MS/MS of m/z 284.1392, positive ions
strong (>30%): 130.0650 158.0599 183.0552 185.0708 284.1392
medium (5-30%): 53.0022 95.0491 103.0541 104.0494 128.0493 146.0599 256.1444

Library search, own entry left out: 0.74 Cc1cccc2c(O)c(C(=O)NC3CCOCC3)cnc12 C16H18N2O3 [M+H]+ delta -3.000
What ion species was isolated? [M+H]+
Exact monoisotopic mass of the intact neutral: 283.1321
Chemical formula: C16H17N3O2
Main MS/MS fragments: 256.1444 C15H18N3O+; 185.0708 C11H9N2O+; 183.0552 C11H7N2O+; 95.0491 C6H7O+; 53.0022 C3HO+
Canonical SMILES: CC1CN(C(=O)c2cncnc2-c2ccccc2)CCO1
Instrument: Orbitrap ID-X, MSn scans merged into one pseudo-MS2
Collision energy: NCE 20/30/40/60 merged
